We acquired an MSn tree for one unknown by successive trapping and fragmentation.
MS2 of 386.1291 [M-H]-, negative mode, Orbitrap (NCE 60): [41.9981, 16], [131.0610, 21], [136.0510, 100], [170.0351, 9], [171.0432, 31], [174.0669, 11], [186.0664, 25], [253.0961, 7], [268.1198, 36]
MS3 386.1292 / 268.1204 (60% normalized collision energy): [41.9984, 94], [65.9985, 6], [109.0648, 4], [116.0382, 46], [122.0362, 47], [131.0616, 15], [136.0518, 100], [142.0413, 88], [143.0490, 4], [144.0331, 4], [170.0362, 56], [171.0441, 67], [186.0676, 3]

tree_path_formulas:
C18H20N5O3S-, minus C4H6O2S gives C14H14N5O-
Formula	C18H21N5O3S
Smiles	Cc1nn(C2CCS(=O)(=O)C2)c(C)c1NC(=O)c1ccc2c(c1)ncn2C
